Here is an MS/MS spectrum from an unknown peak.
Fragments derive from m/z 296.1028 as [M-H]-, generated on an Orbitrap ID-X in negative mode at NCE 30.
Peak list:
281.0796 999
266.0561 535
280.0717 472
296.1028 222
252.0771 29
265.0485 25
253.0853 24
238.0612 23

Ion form [M-H]-; neutral M computed as 296.1028 + 1.0073 = 297.1101.
The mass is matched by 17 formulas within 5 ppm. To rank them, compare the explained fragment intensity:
C8H16F5N3O3 -3.7 ppm, 100%
C16H15N3O3 -4.3 ppm, 100%
C8H19N5O5S -2.1 ppm, 99%
C14H17F2N3S -3.5 ppm, 98%
Rather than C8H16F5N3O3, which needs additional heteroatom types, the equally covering C16H15N3O3 is selected (-4.3 ppm, RDBE 11).
Product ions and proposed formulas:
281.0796 C15H11N3O3-, loss of a methyl radical (CH3)
280.0717 C15H10N3O3-, loss of CH4
266.0561 C14H8N3O3-, loss of C2H6
Cleaved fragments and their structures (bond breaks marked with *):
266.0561 *Oc1cc2ncnc(Nc3cccc(O)c3)c2cc1O*
Assign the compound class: Benzodiazines
Answer: whi-p180; C16H15N3O3; COc1cc2ncnc(Nc3cccc(O)c3)c2cc1OC
